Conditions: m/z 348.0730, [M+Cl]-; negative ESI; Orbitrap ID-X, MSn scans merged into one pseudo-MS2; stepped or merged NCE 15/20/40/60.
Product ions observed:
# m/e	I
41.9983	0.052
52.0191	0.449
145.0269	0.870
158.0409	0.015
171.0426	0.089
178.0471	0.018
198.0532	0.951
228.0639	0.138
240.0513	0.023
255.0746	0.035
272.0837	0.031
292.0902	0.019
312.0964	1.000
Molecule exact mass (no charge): 313.1038
Formulas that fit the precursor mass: C14H14F3N3O2 (-0.7 ppm), C9H15ClF3N7 (+2.1 ppm), C7H11F4N9O (+4.2 ppm); 25 CHNOPSFCl formulas within 5 ppm
Elemental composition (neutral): C14H14F3N3O2
Connectivity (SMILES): Cn1c(NCc2cccc(C(F)(F)F)c2)cc(=O)n(C)c1=O
